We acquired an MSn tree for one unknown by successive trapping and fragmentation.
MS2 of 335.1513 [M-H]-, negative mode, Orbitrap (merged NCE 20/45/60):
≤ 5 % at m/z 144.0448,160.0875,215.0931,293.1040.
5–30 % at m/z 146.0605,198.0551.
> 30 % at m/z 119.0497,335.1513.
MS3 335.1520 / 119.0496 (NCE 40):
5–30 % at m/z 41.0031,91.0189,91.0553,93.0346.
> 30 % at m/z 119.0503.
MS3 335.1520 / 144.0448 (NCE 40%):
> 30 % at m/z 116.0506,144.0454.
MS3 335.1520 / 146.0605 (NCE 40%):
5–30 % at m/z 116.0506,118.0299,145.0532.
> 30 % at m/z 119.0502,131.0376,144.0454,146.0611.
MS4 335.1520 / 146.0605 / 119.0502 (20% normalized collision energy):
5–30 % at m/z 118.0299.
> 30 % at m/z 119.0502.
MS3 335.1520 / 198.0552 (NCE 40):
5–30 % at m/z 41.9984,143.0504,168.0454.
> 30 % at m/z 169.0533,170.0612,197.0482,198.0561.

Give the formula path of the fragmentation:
C19H19N4O2-, minus C11H12N4O gives C8H7O-
C19H19N4O2-, minus C10H13N3O gives C9H6NO-
C19H19N4O2-, minus C10H11N3O gives C9H8NO-, minus CHN gives C8H7O-
- MolecularFormula: C19H20N4O2
- Resolved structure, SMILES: c1cc2c(cc1O)CN(C(=O)c1cnc3c(cnn3C(C)C)c1)CC2
